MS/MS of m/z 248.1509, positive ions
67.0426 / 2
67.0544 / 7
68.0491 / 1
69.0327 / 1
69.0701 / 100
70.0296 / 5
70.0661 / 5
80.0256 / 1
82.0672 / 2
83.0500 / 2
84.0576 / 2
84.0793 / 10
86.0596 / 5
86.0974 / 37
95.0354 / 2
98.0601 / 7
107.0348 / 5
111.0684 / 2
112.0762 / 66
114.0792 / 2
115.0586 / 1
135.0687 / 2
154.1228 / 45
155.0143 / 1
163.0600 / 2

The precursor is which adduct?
[M+H]+
Composition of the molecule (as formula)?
C12H17N5O
Molecule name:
1-[4-oxo-4-(piperidin-1-yl)butyl]-1H-1,2,4-triazole-3-carbonitrile
Canonical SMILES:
N#Cc1ncn(CCCC(=O)N2CCCCC2)n1
Instrument:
Bruker timsTOF Pro 2
Energy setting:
60 eV
Collision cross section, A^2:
158.5
